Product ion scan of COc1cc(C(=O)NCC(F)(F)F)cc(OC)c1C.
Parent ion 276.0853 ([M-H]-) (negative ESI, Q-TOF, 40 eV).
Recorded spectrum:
206.0259 <50> 186.0196 <48> 178.0314 <35> 136.0532 <100> 103.9959 <54> 86.0055 <63> 68.9965 <57> 65.9988 <27>
Collision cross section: 162.6
